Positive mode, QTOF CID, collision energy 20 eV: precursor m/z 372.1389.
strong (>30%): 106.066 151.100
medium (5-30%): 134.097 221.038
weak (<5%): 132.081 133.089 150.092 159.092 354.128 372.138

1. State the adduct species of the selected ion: [M+H]+
2. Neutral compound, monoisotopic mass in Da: 371.1304
3. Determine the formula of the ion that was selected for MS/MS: C19H22N3O3S+
4. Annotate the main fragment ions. 151.100 C9H13NO+, 134.097 C9H12N+, 106.066 C7H8N+
5. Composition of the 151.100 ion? C9H13NO+
6. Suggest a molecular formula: C19H21N3O3S
7. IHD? 11
8. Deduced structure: Cc1ccc(-n2cc(S(=O)(=O)N(CC(C)O)c3ccccc3)cn2)cc1
